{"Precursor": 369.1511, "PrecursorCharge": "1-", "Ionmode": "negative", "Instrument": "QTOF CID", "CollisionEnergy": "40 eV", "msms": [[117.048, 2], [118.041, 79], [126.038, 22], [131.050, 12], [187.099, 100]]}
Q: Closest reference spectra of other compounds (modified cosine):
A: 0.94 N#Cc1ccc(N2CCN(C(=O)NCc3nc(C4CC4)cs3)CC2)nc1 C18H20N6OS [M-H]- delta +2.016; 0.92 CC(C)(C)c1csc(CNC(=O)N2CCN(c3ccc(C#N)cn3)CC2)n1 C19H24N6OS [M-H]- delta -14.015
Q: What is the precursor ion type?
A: [M-H]-
Q: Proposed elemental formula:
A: C18H22N6OS
Q: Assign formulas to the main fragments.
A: 187.099 C10H11N4-; 126.038 C6H8NS-; 118.041 C6H4N3-
Q: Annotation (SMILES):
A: c1sc(CNC(=O)N2CCN(c3ccc(C#N)cn3)CC2)nc1C(C)C
Q: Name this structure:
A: 4-(5-cyanopyridin-2-yl)-N-{[4-(propan-2-yl)-1,3-thiazol-2-yl]methyl}piperazine-1-carboxamide
